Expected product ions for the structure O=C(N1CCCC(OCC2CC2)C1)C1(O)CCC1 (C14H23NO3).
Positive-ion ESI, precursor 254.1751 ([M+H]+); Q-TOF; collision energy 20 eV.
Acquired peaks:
84.0810 = 19 C5H10N+
102.0920 = 12 C5H12NO+
164.1080 = 17 C10H14NO+
182.1184 = 100 C10H16NO2+
200.1288 = 43 C10H18NO3+
236.1653 = 11 C14H22NO2+
254.1754 = 19 C14H24NO3+
Ion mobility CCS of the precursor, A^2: 155.7
